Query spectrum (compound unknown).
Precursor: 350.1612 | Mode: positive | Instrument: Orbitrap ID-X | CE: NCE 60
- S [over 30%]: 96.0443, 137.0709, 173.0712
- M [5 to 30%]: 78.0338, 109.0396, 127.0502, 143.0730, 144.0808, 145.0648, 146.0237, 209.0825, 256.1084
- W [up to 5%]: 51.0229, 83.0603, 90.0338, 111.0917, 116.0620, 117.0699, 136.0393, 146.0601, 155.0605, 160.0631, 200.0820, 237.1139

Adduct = [M+H]+
Neutral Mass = 349.1539
Formula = C19H19N5O2
Rdbe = 13
Smiles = CCn1nc(C)cc1C(=O)Nc1cccc(C(=O)Nc2ccccn2)c1
